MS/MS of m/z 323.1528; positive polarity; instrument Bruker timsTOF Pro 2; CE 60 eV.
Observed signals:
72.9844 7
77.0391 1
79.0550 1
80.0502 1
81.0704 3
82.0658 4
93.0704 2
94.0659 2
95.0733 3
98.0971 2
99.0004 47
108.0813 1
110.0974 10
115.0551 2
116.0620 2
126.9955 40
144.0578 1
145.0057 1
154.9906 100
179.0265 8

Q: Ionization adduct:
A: [M+H]+
Q: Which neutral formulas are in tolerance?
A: C10H23ClN8S (+0.1 ppm), C12H20F2N4O4 (+0.8 ppm), C17H23ClN2O2 (+2.2 ppm), C11H18N10S (+5.8 ppm), C13H27N2O3PS (-7.7 ppm); 39 CHNOPSFCl formulas within 10 ppm
Q: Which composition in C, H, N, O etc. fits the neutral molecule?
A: C17H23ClN2O2
Q: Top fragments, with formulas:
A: 154.9906 C7H4ClO2+, 126.9955 C6H4ClO+, 99.0004 C5H4Cl+
Q: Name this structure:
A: N-{6-azaspiro[2.5]octan-1-yl}-5-chloro-2-(propan-2-yloxy)benzamide
Q: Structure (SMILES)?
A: C(=O)(NC1CC12CCNCC2)c1cc(Cl)ccc1OC(C)C
